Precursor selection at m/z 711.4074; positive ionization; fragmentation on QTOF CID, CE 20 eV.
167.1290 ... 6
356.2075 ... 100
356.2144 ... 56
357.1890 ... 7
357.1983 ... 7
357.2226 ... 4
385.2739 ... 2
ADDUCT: [2M+H]+
FORMULA: C19H25N5O2
GROUPS: urea, benzene ring
SMILES: CN(Cc1nnc(C2CC2)n1C)C(=O)NC1CCCOc2ccccc21
NAME: 3-[(5-cyclopropyl-4-methyl-4H-1,2,4-triazol-3-yl)methyl]-3-methyl-1-(2,3,4,5-tetrahydro-1-benzoxepin-5-yl)urea
